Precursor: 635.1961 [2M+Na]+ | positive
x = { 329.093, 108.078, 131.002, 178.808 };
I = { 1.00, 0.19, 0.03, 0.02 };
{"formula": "C15H18N2O3S", "smiles": "CC(C)C(C)(CC(=O)O)NC(=O)c1cnc2ccsc2c1", "instrument": "Bruker timsTOF Pro 2", "collision_energy": "40 eV", "ccs": "235.8"}
